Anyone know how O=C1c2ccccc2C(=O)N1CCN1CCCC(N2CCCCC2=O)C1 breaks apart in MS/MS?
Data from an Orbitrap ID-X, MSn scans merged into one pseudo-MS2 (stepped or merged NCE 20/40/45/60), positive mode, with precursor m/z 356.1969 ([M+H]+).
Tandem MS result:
Tall (30-100%): 130.029,174.055,257.129 | Medium (5-30%): 51.023,75.023,91.054,102.034,120.044,129.033,130.040,147.044,356.197
